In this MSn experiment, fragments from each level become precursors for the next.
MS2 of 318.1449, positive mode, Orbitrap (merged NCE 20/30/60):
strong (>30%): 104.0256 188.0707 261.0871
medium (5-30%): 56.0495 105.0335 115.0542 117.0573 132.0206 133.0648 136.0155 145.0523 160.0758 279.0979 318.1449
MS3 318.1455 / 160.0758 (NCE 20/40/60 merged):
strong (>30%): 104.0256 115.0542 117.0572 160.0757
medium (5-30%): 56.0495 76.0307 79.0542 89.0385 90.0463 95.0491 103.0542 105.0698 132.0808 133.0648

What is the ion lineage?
C16H20N3O4+, minus C6H10N2O3 gives C10H10NO+
ADDUCT: [M+H]+
FORMULA: C16H19N3O4
SMILES: NC(=O)C1CN(C(=O)c2ccc(C(=O)NC3CC3)cc2)CCO1
